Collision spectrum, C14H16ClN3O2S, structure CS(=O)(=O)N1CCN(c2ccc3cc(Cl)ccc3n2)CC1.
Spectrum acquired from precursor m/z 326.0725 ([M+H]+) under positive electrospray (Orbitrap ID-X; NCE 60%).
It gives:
179.0370 (100), 191.0372 (34), 178.0293 (23), 205.0530 (18), 203.0373 (9), 217.0531 (8), 68.0491 (6), 164.0260 (6), 180.0210 (4), 192.0449 (3), 69.0569 (2)
